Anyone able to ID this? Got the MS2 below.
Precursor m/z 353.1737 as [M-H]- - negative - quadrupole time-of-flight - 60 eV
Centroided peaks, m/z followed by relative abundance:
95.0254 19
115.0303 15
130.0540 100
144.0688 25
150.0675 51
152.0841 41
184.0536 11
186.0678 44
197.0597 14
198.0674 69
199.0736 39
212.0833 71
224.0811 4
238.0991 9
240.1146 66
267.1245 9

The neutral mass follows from [M-H]- as 353.1737 + 1.0073 = 354.1810 Da.
Tolerance 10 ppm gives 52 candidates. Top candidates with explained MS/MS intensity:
C20H25F3O2 +0.9 ppm, 71%
C18H22N6O2 +1.6 ppm, 100%
C13H23ClN10 +4.0 ppm, 91%
C11H27FN8S2 +7.2 ppm, 71%
Preferred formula C18H22N6O2 -- +1.6 ppm, RDBE 11, strongest fragment support.
Fragment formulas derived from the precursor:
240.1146 C14H14N3O-, loss of C4H7N3O
212.0833 C12H10N3O-, loss of C6H11N3O
198.0674 C11H8N3O-, loss of C7H13N3O
150.0675 C7H8N3O-, loss of C11H13N3O
130.0540 C8H6N2-, loss of C10H15N4O2
Q: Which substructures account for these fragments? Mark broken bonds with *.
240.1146 *C1CCN(C(=O)c2ccc3[nH]c(C)nc3c2)CC1
150.0675 *c1noc(C2CCN(*)CC2)n1
130.0540 *c1ccc2[nH]c(C)nc2c1
Which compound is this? N,N-dimethyl-5-[1-(2-methyl-1H-1,3-benzodiazole-5-carbonyl)piperidin-4-yl]-1,2,4-oxadiazol-3-amine, C18H22N6O2, SMILES Cc1nc2cc(C(=O)N3CCC(c4nc(N(C)C)no4)CC3)ccc2[nH]1.
